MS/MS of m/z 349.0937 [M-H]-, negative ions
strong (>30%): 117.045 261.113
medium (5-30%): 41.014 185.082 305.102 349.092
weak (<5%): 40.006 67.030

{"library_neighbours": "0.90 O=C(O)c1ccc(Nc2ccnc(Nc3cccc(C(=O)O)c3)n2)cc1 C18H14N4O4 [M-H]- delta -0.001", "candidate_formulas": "C15H18ClF3N2O2 (+0.2 ppm), C18H14N4O4 (-1.5 ppm), C8H18ClF3N8S (-1.7 ppm); 54 CHNOPSFCl formulas within 5 ppm", "formula": "C18H14N4O4", "smiles": "O=C(O)c1cccc(Nc2ccnc(Nc3cccc(C(=O)O)c3)n2)c1", "instrument": "Orbitrap ID-X, MSn scans merged into one pseudo-MS2", "collision_energy": "merged NCE 20/30/40/60"}
